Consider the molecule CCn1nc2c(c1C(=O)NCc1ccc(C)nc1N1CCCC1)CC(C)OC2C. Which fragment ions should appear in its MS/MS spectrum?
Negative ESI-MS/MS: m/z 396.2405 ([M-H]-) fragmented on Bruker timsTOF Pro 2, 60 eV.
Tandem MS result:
m/z|相対強度
325.1793|75
151.0862|159
107.0605|999
Collision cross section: 206.4
